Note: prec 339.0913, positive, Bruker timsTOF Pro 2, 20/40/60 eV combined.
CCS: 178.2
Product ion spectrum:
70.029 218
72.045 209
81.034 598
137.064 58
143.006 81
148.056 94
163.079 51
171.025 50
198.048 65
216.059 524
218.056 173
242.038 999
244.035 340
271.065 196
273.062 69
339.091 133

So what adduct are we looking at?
[M+H]+
Molecular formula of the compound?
C16H16ClFN2O3
Structural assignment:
O=C(NCc1ccco1)N1CCOC(c2ccc(F)c(Cl)c2)C1
